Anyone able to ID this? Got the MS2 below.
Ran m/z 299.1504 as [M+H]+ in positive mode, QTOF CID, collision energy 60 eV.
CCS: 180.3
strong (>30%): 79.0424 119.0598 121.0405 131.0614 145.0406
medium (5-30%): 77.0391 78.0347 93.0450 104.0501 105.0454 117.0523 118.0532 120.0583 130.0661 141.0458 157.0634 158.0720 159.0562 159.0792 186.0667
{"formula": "C16H18N4O2", "smiles": "Cc1c(C(=O)N2CC(O)C3(CC3)C2)cnn1-c1ccncc1"}
